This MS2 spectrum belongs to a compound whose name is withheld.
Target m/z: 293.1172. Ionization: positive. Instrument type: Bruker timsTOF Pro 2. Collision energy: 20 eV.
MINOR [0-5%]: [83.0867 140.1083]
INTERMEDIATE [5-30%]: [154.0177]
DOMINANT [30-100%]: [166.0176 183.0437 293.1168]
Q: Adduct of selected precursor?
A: [M+H]+
Q: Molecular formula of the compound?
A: C14H17ClN4O
Q: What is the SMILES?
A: C=C(C)CC(C)C(=O)NCc1nnc2ccc(Cl)cn12
